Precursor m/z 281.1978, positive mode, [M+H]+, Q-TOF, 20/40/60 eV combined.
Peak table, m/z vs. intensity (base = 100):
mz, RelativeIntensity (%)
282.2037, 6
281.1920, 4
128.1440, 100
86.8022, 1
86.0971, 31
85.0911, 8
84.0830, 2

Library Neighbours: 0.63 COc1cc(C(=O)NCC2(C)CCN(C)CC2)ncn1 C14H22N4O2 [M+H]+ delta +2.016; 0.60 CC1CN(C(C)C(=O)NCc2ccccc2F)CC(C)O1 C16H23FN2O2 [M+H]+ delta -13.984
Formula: C14H24N4O2
Precursor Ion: C14H25N4O2+
Rdbe: 5
Smiles: COc1nn(C)cc1NC(=O)NC1(C)C(C)(C)C1(C)C
